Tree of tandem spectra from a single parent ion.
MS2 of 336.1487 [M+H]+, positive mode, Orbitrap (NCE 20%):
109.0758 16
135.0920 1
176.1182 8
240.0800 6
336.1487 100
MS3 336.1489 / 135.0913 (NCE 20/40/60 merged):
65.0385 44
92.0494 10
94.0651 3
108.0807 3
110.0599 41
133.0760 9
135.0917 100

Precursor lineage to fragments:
C15H22N5O2S+, minus C7H11N3O2S gives C8H11N2+
What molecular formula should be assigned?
C15H21N5O2S
Annotation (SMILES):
Cc1ccnc(N2CCN(S(=O)(=O)c3c(C)cnn3C)CC2)c1
